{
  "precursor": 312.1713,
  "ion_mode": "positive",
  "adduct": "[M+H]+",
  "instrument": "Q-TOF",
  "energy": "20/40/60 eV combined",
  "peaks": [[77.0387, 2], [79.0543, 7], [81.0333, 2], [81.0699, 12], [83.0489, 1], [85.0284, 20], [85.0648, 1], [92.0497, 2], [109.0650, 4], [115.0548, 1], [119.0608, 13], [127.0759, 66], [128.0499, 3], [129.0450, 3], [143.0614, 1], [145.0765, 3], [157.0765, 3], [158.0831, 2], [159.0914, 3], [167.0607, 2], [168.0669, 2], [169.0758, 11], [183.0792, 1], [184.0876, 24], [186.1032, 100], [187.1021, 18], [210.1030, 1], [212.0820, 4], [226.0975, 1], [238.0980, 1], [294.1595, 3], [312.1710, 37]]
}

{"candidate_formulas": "C18H21N3O2 (+2.1 ppm), C17H26ClNO2 (-3.8 ppm), C10H25N5O4S (+4.2 ppm), C12H23F2N3O4 (-5.3 ppm), C13H27FNO4P (-6.9 ppm); 26 CHNOPSFCl formulas within 10 ppm", "formula": "C18H21N3O2", "name": "N-[4-(4-methylpyrimidin-2-yl)phenyl]-3-(oxolan-2-yl)propanamide", "smiles": "Cc1ccnc(-c2ccc(NC(=O)CCC3CCCO3)cc2)n1"}
